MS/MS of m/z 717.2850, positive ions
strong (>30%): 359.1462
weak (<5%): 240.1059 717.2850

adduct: [2M+H]+
formula: C16H26N2O3S2
precursor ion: C32H53N4O6S4+
smiles: CCS(=O)(=O)c1ccc(NCC(C)(C)N2CCS(=O)CC2)cc1
name: 4-(1-{[4-(ethanesulfonyl)phenyl]amino}-2-methylpropan-2-yl)-1lambda4-thiomorpholin-1-one
instrument: Bruker timsTOF Pro 2
collision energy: 20 eV
ccs: 249.2
